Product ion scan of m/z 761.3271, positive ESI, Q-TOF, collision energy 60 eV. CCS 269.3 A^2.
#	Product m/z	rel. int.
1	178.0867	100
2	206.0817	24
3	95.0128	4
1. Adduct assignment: [2M+H]+
2. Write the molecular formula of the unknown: C19H20N6O3
3. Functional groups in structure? amide; benzene ring; piperidine; furan
4. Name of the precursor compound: 1-(furan-2-carbonyl)-N-[3-(1-methyl-1H-1,2,3,4-tetrazol-5-yl)phenyl]piperidine-2-carboxamide
5. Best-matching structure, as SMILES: Cn1nnnc1-c1cccc(NC(=O)C2CCCCN2C(=O)c2ccco2)c1
